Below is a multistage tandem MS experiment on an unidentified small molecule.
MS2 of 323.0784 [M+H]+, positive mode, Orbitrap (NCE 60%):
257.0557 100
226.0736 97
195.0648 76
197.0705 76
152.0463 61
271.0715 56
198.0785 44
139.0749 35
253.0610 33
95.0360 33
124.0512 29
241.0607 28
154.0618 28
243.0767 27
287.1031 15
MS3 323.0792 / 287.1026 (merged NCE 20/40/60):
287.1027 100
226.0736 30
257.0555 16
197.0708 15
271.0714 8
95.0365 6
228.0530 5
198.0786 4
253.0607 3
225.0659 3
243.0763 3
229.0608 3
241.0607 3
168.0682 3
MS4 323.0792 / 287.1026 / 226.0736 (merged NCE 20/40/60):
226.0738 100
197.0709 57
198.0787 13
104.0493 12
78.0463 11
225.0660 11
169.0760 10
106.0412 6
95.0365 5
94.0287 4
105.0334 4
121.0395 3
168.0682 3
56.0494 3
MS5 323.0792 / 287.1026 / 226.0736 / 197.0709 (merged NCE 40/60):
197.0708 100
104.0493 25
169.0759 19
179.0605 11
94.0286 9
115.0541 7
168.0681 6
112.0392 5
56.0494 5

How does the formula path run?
C15H16ClN2O4+, minus ClH gives C15H15N2O4+, minus C2H5O2 gives C13H10N2O2+, minus CHO gives C12H9N2O+
Q: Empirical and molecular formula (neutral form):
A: C15H15ClN2O4
Q: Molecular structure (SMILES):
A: COc1cc(C(=O)Nc2cccc(Cl)n2)cc(OC)c1OC
